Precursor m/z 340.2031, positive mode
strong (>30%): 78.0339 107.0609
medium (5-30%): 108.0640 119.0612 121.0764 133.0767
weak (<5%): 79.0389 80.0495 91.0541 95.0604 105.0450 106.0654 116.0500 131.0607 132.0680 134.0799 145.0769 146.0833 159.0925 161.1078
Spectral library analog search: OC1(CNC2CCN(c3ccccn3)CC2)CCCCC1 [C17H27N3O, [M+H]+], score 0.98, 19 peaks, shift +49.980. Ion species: [M+H]+. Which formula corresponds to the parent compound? C20H25N3O2. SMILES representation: Cc1ccccc1OCC(=O)N(C)C1CCN(c2ccccn2)CC1. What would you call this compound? N-methyl-2-(2-methylphenoxy)-N-[1-(pyridin-2-yl)piperidin-4-yl]acetamide. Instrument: Bruker timsTOF Pro 2. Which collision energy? 60 eV. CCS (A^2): 175.7.
